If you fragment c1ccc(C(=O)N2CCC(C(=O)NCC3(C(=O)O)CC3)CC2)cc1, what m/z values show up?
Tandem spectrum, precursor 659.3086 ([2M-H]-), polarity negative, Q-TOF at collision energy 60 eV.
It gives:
strong (>30%): 329.150 [C18H21N2O4-] 114.057 [C5H8NO2-]
medium (5-30%): 231.113 [C13H15N2O2-] 120.047 [C7H6NO-]
weak (<5%): 188.107 [C12H14NO-]
